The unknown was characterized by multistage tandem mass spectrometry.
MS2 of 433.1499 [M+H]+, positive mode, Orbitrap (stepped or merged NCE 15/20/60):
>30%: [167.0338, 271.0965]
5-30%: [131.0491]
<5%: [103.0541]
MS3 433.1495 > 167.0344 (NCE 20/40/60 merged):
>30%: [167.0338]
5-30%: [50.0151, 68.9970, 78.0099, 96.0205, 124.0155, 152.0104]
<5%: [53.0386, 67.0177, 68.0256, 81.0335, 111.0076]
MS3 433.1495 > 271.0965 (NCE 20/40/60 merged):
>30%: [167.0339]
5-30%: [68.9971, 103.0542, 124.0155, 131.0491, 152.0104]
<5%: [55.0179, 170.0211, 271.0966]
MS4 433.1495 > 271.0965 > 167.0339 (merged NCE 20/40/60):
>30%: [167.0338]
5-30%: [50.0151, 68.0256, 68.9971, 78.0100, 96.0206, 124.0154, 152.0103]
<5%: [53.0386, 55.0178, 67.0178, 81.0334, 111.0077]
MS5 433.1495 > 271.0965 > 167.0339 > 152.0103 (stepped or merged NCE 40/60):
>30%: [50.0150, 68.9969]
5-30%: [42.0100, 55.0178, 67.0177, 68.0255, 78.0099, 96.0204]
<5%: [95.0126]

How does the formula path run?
C22H25O9+ -(C14H18O5)-> C8H7O4+
C22H25O9+ -(C6H10O5)-> C16H15O4+ -(C8H8)-> C8H7O4+ -(CH3)-> C7H4O4+
Molecular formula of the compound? C22H24O9. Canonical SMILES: COc1cc(OC2OC(CO)C(O)C(O)C2O)cc2c1C(=O)CC(c1ccccc1)O2. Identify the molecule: 5-MethoxyPinocembroside.
